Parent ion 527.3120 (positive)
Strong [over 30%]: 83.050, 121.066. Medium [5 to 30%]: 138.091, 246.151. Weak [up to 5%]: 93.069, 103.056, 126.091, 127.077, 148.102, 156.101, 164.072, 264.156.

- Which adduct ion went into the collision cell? [2M+H]+
- What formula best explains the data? C15H21NO3
- Annotated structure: C(CNC(=O)CC1CCOCC1)c1cccc(O)c1
- Which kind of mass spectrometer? Bruker timsTOF Pro 2
- Energy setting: 60 eV
- CCS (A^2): 223.8
